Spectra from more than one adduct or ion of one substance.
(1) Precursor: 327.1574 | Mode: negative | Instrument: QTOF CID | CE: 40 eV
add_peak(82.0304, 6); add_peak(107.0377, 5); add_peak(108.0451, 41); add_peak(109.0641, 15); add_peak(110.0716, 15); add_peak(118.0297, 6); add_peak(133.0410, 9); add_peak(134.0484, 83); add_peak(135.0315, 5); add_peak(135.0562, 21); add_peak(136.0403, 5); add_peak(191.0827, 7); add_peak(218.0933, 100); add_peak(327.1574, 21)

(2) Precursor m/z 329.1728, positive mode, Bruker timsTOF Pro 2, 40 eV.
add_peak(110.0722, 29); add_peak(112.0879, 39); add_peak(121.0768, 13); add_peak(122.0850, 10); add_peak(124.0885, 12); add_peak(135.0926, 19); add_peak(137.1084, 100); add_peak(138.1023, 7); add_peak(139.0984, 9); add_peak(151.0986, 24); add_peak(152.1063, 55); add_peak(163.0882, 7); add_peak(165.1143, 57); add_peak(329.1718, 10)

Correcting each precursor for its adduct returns 328.1647 from 327.1574 as [M-H]-, 328.1655 from 329.1728 as [M+H]+.
Neutral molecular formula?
C16H20N6O2
Identify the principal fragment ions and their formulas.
from the [M-H]- precursor, 218.0933 C11H12N3O2-, 135.0562 C7H7N2O-, 133.0410 C7H5N2O-, 110.0716 C5H8N3-, 108.0451 C6H6NO-
Candidate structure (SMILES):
CCc1nnc2n1CCN(CC(=O)Nc1oc(C)c(C)c1C#N)C2
